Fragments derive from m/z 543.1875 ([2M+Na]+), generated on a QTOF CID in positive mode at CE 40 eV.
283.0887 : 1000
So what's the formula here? C14H16N2OS
Peak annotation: 283.0887 C14H16N2NaOS+
